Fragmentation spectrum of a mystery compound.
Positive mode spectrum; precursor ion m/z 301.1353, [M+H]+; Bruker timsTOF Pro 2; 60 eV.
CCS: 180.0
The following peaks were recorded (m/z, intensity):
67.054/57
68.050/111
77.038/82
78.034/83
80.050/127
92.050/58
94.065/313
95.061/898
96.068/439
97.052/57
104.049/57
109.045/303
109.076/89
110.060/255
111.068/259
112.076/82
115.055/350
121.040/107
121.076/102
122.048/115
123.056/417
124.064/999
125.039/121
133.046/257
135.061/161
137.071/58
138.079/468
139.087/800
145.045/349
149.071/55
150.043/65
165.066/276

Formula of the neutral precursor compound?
C17H17FN2O2
What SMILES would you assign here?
c1c(C)c(NC(=O)C2CC2c2ccc(F)cc2)cn(C)c1=O
